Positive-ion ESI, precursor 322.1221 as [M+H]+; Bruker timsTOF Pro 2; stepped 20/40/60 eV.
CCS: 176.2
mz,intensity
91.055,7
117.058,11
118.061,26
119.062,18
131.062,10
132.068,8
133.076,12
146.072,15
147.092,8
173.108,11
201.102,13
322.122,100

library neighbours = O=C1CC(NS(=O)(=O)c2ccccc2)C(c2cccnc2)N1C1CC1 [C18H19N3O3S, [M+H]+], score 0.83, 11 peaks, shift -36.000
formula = C15H19N3O3S
fragments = 201.102 C12H13N2O+, 173.108 C11H13N2+, 146.072 C8H8N3+, 133.076 C8H9N2+, 132.068 C8H8N2+, 131.062 C8H7N2+, 119.062 C7H7N2+, 117.058 C8H7N+
groups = lactam, sulfonamide, pyridine
smiles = O=C1CC(NS(=O)(=O)C2CC2)C(c2cccnc2)N1C1CC1
